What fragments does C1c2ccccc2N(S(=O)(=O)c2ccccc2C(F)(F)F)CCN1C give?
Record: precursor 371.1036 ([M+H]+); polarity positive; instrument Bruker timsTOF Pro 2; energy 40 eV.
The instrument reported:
91.0543:4 117.0575:45 118.0654:100 120.0812:5 130.0656:34 132.0813:5 133.0775:6 134.0844:8 146.0973:5 147.0923:24 161.1079:14
Ion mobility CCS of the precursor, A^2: 171.1
